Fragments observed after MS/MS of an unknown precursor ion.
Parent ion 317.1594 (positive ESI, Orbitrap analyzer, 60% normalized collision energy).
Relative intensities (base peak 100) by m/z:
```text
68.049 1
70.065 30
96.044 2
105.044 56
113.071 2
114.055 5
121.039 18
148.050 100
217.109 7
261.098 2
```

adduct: [M+H]+
formula: C16H20N4O3
smiles: c1(-c2noc(C3CCCN3C(=O)OC(C)(C)C)n2)ccncc1
